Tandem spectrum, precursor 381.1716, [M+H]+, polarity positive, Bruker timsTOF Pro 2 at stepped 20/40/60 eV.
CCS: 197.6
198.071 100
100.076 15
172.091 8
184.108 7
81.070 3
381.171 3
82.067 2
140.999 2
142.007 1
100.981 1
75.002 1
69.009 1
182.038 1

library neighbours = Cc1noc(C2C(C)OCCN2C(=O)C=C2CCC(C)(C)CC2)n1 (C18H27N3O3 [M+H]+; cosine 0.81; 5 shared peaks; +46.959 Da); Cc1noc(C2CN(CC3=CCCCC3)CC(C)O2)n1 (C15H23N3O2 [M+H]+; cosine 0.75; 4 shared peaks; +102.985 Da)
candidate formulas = C11H19F3N10O2 (-0.3 ppm), C16H24N6O3S (+3.3 ppm), C19H20F4N4 (+5.0 ppm), C17H17FN10 (+5.7 ppm), C18H33ClO2S2 (+8.6 ppm); 92 CHNOPSFCl formulas within 10 ppm
formula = C16H24N6O3S
fragments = 198.071 C8H12N3OS+; 172.091 C7H14N3S+; 100.076 C5H10NO+
name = 1-[4-(3-methyl-1,2,4-oxadiazol-5-yl)oxan-4-yl]-3-[5-(3-methylbutyl)-1,3,4-thiadiazol-2-yl]urea
smiles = CC(C)CCc1nnc(NC(=O)NC2(c3nc(C)no3)CCOCC2)s1
